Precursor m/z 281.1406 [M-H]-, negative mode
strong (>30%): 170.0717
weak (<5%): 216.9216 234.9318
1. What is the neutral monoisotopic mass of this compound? 282.1481
2. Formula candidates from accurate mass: C16H18N4O (-0.7 ppm), C8H20ClFN8 (-1.7 ppm), C13H27FOS2 (-3.0 ppm), C15H22O5 (+4.1 ppm), C13H19FN4O2 (-4.7 ppm); 11 CHNOPSFCl formulas within 5 ppm
3. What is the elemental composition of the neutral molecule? C16H18N4O
4. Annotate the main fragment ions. 170.0717 C10H8N3-
5. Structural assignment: C1CCC1(C)NC(=O)Nc1cnc(-c2ccccc2)nc1
6. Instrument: Orbitrap ID-X
7. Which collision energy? NCE 30
